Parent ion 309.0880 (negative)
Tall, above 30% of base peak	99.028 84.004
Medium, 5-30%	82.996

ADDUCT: [M-H]-
FORMULA: C15H16F2N2OS
SMILES: n1csc(C(=O)NC(CF)c2ccc(F)cc2)c1C(C)C
INSTRUMENT: Bruker timsTOF Pro 2
COLLISION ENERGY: 60 eV
CCS: 171.5
